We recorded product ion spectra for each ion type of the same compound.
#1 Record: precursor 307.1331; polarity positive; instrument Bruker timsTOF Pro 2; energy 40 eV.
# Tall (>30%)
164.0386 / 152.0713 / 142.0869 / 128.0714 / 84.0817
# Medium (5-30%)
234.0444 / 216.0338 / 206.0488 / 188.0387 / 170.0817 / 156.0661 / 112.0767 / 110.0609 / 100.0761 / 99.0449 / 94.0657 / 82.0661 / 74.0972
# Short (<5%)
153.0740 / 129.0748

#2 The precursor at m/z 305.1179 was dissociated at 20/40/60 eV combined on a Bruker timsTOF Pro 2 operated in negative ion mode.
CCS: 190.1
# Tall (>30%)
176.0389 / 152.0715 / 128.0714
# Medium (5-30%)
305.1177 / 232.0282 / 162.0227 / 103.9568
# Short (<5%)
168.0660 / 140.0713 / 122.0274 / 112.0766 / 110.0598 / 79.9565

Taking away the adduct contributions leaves 306.1258 from 307.1331 as [M+H]+; 306.1252 from 305.1179 as [M-H]-.
Question: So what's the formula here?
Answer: C12H22N2O5S
Question: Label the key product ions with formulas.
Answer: from the [M+H]+ precursor, 164.0386 C5H10NO3S+; 152.0713 C8H10NO2+; 142.0869 C7H12NO2+; 128.0714 C6H10NO2+; 84.0817 C5H10N+
Question: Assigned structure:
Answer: CCN(CC)S(=O)(=O)CC(=O)N1CCCC(C(=O)O)C1
